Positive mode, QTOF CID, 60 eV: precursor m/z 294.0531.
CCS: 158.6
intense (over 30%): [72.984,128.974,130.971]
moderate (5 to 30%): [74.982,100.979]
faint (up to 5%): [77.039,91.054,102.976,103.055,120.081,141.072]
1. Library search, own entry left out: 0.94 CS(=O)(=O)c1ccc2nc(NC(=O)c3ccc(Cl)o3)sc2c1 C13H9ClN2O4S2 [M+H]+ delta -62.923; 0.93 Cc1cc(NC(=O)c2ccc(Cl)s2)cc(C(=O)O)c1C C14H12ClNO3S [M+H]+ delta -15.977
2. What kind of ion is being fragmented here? [M+H]+
3. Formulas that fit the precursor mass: C14H12ClNO4 (+1.2 ppm), C12H11N3O4S (-4.1 ppm), C7H14F3N3O2S2 (-7.3 ppm); 57 CHNOPSFCl formulas within 10 ppm
4. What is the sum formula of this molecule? C14H12ClNO4
5. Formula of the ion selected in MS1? C14H13ClNO4+
6. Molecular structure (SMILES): O=C(NC(Cc1ccccc1)C(=O)O)c1ccc(Cl)o1
7. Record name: (2R)-2-[(5-chlorofuran-2-yl)formamido]-3-phenylpropanoic acid
